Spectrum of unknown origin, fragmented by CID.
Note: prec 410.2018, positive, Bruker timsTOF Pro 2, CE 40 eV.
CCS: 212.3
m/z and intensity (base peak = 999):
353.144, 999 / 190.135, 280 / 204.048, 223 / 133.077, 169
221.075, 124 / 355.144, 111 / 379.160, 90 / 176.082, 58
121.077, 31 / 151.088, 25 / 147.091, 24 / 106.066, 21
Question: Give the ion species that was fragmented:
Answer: [M+H]+
Question: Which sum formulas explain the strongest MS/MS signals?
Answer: 379.160 C21H23N4OS+; 353.144 C19H21N4OS+; 221.075 C11H13N2OS+; 204.048 C11H10NOS+; 190.135 C11H16N3+; 176.082 C9H10N3O+; 133.077 C8H9N2+; 121.077 C7H9N2+
Question: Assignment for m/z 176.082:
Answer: C9H10N3O+
Question: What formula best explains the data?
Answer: C22H27N5OS
Question: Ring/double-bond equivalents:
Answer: 12
Question: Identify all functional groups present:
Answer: amide, tertiary amine, aniline nitrogen, pyridine, piperazine, thiophene
Question: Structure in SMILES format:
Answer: Cc1cc(C)c2c(C)c(C(=O)NCc3ccc(N4CCN(C)CC4)nc3)sc2n1
